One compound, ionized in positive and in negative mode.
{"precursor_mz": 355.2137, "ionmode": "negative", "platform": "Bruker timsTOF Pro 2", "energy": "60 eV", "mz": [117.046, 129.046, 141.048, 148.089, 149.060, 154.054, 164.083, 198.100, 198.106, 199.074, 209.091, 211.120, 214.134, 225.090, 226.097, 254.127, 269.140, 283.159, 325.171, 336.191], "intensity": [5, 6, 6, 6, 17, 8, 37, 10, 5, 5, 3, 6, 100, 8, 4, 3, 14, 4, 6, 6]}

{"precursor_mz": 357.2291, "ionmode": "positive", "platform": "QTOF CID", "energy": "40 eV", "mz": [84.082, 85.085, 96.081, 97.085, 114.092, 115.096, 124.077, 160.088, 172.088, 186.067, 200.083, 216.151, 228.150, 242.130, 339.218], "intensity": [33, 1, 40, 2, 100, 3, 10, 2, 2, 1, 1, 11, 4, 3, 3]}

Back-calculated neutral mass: 356.2210 from 355.2137 as [M-H]-, 356.2218 from 357.2291 as [M+H]+.
Q: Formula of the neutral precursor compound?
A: C20H28N4O2
Q: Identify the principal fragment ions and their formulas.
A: from the [M-H]- precursor, 325.171 C18H21N4O2-; 269.140 C15H17N4O-; 214.134 C13H16N3-; 164.083 C8H10N3O-; 148.089 C8H10N3-
Q: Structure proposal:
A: CC1(O)CCN(CC(=O)Nc2cc(C(C)(C)C)nn2-c2ccccc2)C1
